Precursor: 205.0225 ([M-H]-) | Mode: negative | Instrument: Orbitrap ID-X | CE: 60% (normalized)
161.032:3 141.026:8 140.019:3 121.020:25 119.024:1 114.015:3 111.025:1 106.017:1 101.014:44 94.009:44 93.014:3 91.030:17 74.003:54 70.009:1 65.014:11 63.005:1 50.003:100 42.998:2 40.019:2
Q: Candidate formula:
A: C7H5F3N2O2
Q: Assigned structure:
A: c1(C(F)(F)F)ccc(N)c(C(=O)O)n1
